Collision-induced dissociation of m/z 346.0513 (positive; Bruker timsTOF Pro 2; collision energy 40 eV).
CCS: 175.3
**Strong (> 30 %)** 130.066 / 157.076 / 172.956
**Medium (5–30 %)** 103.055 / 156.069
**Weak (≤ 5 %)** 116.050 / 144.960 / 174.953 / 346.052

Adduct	[M+H]+
Formula	C17H13Cl2N3O
Groups	amide, benzene ring, imidazole, aryl chloride
Smiles	O=C(NCc1ccccc1-n1ccnc1)c1c(Cl)cccc1Cl
